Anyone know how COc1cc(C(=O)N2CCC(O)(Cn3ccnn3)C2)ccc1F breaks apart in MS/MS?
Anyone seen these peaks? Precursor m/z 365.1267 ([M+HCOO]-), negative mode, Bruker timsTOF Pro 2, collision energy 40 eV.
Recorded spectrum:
68.025 16 C2H2N3-
136.019 3
162.037 2 C9H5FNO-
164.014 9
165.024 9
193.028 3
194.031 3
220.041 4
236.072 100 C12H11FNO3-
CCS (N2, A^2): 179.8
